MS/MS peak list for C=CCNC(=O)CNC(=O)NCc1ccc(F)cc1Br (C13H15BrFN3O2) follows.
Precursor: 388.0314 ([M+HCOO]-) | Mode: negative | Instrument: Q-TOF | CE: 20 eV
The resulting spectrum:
78.919 15 Br-
113.072 55 C5H9N2O-
139.051 2 C6H7N2O2-
284.968 24 C10H7BrFN2O2-
342.027 100 C13H14BrFN3O2-
Collision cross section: 178.4
